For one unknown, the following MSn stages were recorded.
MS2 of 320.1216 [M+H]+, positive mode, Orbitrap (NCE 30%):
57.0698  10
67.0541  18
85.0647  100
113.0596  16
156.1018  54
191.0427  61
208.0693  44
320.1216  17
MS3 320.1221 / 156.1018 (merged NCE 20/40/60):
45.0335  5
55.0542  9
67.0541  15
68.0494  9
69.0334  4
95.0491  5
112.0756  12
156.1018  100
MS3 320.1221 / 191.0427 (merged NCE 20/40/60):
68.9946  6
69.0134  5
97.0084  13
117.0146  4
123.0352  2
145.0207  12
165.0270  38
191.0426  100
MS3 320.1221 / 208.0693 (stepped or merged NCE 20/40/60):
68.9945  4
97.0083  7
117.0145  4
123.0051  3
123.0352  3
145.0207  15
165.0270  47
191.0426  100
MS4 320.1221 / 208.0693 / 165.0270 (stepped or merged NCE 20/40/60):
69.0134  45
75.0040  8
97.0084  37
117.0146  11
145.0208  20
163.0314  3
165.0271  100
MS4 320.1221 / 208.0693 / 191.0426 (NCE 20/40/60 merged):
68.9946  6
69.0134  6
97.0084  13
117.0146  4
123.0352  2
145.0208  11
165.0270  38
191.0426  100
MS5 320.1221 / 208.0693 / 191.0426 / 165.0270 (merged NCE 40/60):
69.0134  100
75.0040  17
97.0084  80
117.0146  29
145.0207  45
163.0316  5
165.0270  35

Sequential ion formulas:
C13H17F3N3O3+, minus C5H3F3N2O gives C8H14NO2+
C13H17F3N3O3+, minus C6H11NO2 gives C7H6F3N2O+
C13H17F3N3O3+, minus C6H8O2 gives C7H9F3N3O+, minus C2H5N gives C5H4F3N2O+
C13H17F3N3O3+, minus C6H8O2 gives C7H9F3N3O+, minus H3N gives C7H6F3N2O+, minus C2H2 gives C5H4F3N2O+
1. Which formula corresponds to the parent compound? C13H16F3N3O3
2. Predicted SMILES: O=C(NCCn1nc(C(F)(F)F)ccc1=O)C1CCOCC1
